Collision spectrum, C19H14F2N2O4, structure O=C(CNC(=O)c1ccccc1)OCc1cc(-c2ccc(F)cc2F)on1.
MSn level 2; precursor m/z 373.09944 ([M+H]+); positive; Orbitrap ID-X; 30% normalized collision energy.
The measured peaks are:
strong (>30%): 105.03295 [C7H5O+]
medium (5-30%): 134.05955 [C8H8NO+] 162.05438 [C9H8NO2+]
weak (<5%): 314.00348
